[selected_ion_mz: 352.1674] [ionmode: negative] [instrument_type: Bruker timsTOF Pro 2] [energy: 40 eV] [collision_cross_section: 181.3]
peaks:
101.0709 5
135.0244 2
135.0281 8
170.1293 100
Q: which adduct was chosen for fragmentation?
[M+HCOO]-
Formula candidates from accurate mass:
C16H22FN3O2 (-1.3 ppm), C11H23ClFN7 (+1.5 ppm), C17H26NO2P (-3.0 ppm), C15H27ClFNO2 (-7.3 ppm), C13H26ClN3O3 (+9.5 ppm); 16 CHNOPSFCl formulas within 10 ppm
MolecularFormula:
C16H22FN3O2
Q: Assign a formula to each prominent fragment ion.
170.1293 C8H16N3O-; 101.0709 C4H9N2O-
Predicted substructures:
amide; primary amine; benzene ring; piperidine; aryl fluoride
Annotation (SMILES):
NCCNC(=O)C1CCCN(C(=O)Cc2cccc(F)c2)C1
Compound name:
N-(2-aminoethyl)-1-[2-(3-fluorophenyl)acetyl]piperidine-3-carboxamide
